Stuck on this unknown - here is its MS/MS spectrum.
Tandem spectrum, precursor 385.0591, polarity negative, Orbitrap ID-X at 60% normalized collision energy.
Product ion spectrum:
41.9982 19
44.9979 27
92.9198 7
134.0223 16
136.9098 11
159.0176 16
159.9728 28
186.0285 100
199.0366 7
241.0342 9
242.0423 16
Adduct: [M+HCOO]-
Formula: C14H11F3N4OS
Groups: amide, pyridine, thiophene, trifluoromethyl
Smiles: O=C(Cc1ccsc1)NCc1nnc2cc(C(F)(F)F)ccn12
